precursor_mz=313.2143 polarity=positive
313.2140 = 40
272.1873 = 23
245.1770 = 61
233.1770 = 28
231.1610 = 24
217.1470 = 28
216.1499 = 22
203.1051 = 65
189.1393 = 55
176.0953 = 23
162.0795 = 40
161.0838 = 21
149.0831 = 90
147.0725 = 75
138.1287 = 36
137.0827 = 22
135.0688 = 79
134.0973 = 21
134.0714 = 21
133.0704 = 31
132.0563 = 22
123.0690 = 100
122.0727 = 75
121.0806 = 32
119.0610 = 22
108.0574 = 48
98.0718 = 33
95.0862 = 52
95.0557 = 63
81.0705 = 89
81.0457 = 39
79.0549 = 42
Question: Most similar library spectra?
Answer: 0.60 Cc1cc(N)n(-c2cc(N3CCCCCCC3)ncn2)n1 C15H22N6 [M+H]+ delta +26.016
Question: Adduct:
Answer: [M+H]+
Question: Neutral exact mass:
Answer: 312.2062
Question: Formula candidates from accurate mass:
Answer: C14H25FN6O (-1.2 ppm), C16H28F4O (-1.9 ppm), C17H24N6 (+2.5 ppm); 17 CHNOPSFCl formulas within 10 ppm
Question: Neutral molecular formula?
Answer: C17H24N6
Question: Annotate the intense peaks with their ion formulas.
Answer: 203.1051 C9H11N6+, 122.0727 C6H8N3+, 108.0574 C5H6N3+, 95.0862 C7H11+, 81.0705 C6H9+
Question: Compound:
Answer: 1-(6-{8-azaspiro[4.5]decan-8-yl}pyrimidin-4-yl)-3-methyl-1H-pyrazol-5-amine
Question: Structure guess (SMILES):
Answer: Cc1cc(N)n(-c2cc(N3CCC4(CCCC4)CC3)ncn2)n1
Question: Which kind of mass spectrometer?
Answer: Bruker timsTOF Pro 2
Question: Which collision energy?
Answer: 60 eV
Question: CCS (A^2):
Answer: 181.1
